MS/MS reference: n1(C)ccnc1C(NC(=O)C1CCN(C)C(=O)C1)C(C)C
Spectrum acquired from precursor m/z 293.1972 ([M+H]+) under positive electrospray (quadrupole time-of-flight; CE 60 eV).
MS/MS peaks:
strong (>30%): 83.0607 [C4H7N2+] 95.0608 [C5H7N2+] 107.0608 [C6H7N2+] 121.0765 [C7H9N2+] 122.0842 [C7H10N2+] 137.1078 [C8H13N2+]
medium (5-30%): 81.0450 [C4H5N2+] 94.0656 [C6H8N+] 96.0683 [C5H8N2+] 97.0762 [C5H9N2+] 109.0763 [C6H9N2+]
weak (<5%): 80.0500 [C5H6N+]
CCS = 163.1
